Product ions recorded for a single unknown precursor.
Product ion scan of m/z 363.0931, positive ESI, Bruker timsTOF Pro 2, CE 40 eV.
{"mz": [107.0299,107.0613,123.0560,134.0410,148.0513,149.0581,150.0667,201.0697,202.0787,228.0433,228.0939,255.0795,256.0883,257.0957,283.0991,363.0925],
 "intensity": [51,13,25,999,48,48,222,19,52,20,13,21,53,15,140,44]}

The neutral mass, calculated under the [M+H]+ assumption, is 363.0931 - 1.0073 = 362.0858 Da.
Formula: C16H15FN4O3S, +2.6 ppm, RDBE 11 (one of 132 candidates at 10 ppm).
Fragment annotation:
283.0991 C15H12FN4O+, loss of CH4O2S
256.0883 C14H11FN3O+, loss of C2H5NO2S
202.0787 C11H9FN3+, loss of C5H7NO3S
150.0667 C7H8N3O+, loss of C9H8FNO2S
134.0410 C8H5FN+, loss of C8H11N3O3S
107.0299 C7H4F+, loss of C9H12N4O3S
Fragment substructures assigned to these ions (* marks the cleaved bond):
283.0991 *N1CCc2c(ncn(Cc3cc(F)ccc3C#N)c2=O)C1
150.0667 *N1CCc2c(ncn(*)c2=O)C1
134.0410 *Cc1cc(F)ccc1C#N
107.0299 *Cc1cc(F)ccc1*
Answer: C16H15FN4O3S, CS(=O)(=O)N1CCc2c(ncn(Cc3cc(F)ccc3C#N)c2=O)C1
